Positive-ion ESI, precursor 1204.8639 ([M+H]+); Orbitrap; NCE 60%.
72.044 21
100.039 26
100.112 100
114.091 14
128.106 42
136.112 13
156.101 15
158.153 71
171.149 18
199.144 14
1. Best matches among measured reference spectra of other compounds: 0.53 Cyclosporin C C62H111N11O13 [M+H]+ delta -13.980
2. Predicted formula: C62H113N11O12
3. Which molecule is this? Dihydrocyclosporin A
4. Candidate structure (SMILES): N1(C)C(=O)C(C(C)C)N(C)C(=O)C(CC(C)C)N(C)C(=O)C(CC(C)C)N(C)C(=O)C(C)NC(=O)C(C)NC(=O)C(CC(C)C)N(C)C(=O)C(C(C)C)NC(=O)C(CC(C)C)N(C)C(=O)CN(C)C(=O)C(CC)NC(=O)C1C(O)C(C)CCCC
